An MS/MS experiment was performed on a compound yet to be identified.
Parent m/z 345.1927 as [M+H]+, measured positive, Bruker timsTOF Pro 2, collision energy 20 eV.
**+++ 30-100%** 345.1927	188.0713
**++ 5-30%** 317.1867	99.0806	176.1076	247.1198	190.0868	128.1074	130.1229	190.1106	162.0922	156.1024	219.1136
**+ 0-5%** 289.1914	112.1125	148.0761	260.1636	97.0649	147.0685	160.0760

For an [M+H]+ ion, the uncharged species has mass 345.1927 - 1.0073 = 344.1854 Da.
Mass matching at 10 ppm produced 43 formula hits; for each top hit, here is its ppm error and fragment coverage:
C11H24N10OS -0.3 ppm, 98%
C9H26FN8O3P +1.4 ppm, 97%
C18H24N4O3 +1.7 ppm, 100%
Rather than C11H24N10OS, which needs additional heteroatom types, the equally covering C18H24N4O3 is selected (+1.7 ppm, RDBE 9).
Top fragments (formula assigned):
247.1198 C12H15N4O2+, loss of C6H10O
156.1024 C8H14NO2+, loss of C10H11N3O
130.1229 C7H16NO+, loss of C11H9N3O2
128.1074 C7H14NO+, loss of C11H11N3O2
112.1125 C7H14N+, loss of C11H11N3O3
99.0806 C6H11O+, loss of C12H14N4O2
97.0649 C6H9O+, loss of C12H16N4O2
Substructure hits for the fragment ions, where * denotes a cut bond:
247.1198 *N(C)C(=O)c1nnn(-c2ccc(OC)cc2)c1C
156.1024 *C(=O)N(C)C(C)C1CCCO1
130.1229 *N(C)C(C)C1CCCO1
128.1074 *N(C)C(C)C1CCCO1
Our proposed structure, COc1ccc(-n2nnc(C(=O)N(C)C(C)C3CCCO3)c2C)cc1, matches the formula C18H24N4O3.
